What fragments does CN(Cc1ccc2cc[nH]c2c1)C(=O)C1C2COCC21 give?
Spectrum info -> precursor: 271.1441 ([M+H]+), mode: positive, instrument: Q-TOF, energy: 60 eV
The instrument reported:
mz  rel. int.
130.066  1000
103.055  278
77.040  204
128.051  53
102.047  31
CCS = 165.1
